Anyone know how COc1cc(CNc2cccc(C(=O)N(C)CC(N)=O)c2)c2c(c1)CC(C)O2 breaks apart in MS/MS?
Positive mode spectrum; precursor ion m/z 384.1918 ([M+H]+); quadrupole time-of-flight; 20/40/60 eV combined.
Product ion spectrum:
mz,intensity,formula
296.1292,100,C18H18NO3+
264.1023,20,C17H14NO2+
177.0914,18,C11H13O2+
236.1044,15,
367.1654,14,C21H23N2O4+
175.0761,12,C11H11O2+
281.1050,11,
247.0845,10,
224.0711,8,C14H10NO2+
134.0620,7,C8H8NO+
255.0892,7,
220.1089,6,C11H14N3O2+
CCS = 193.1
